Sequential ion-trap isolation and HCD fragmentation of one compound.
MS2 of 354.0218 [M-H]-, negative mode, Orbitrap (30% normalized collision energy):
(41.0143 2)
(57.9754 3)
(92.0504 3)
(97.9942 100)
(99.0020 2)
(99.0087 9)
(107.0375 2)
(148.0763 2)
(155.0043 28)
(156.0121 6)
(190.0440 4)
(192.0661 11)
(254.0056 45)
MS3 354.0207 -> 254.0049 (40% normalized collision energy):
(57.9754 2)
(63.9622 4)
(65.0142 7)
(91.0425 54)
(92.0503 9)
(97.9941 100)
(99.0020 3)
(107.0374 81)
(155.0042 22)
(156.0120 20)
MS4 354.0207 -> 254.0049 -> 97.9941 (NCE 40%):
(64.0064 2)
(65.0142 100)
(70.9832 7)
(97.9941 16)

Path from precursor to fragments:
C13H12N3O5S2- -(C4H4O3)-> C9H8N3O2S2- -(C6H6NO2S)-> C3H2N2S-
Formula: C13H13N3O5S2
Class: Benzene and substituted derivatives / Benzenesulfonamides
Smiles: c1cnc(NS(=O)(=O)c2ccc(NC(=O)CCC(=O)O)cc2)s1
Name: succinylsulfathiazole
